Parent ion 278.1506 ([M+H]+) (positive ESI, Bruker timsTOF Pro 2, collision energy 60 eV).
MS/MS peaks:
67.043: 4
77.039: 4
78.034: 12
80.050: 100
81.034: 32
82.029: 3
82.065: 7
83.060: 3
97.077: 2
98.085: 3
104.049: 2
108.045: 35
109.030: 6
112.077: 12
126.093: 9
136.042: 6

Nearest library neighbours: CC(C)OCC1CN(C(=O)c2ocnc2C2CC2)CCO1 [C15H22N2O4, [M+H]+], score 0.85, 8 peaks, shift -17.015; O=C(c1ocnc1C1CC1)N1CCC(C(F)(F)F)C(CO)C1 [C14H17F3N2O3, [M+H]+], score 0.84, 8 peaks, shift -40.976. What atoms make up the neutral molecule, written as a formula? C14H19N3O3. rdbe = 7. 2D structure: CN1CCOC2CN(C(=O)c3ocnc3C3CC3)CC21.
